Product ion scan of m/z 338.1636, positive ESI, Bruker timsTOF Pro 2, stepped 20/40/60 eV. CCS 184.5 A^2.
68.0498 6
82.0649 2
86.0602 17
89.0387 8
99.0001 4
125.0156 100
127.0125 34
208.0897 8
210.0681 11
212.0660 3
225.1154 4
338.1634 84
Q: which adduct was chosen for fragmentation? [M+H]+. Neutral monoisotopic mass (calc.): 337.1557. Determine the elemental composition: C17H24ClN3O2. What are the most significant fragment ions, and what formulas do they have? 208.0897 C12H15ClN+, 125.0156 C7H6Cl+, 86.0602 C4H8NO+. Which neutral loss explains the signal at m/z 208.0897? C5H10N2O2. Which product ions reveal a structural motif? 125.0156 = chlorobenzyl. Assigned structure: O=C(NC1CCN(Cc2ccc(Cl)cc2)CC1)C1CC(O)CN1.
